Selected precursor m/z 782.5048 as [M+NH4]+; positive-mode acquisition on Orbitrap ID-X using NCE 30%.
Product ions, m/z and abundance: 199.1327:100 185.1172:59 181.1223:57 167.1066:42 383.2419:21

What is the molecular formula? C42H68O12
Class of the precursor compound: Phenylpropanoids and polyketides > Macrolides and analogues
Report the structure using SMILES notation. CCC1CC2CCC(O2)C(C)C(=O)OC(C)CC2CCC(O2)C(C)C(=O)OC(CC)CC2CCC(O2)C(C)C(=O)OC(C)CC2CCC(O2)C(C)C(=O)O1
Library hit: Dinactin
Which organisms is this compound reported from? Streptomyces puniceus, Streptomyces griseus and 2 more
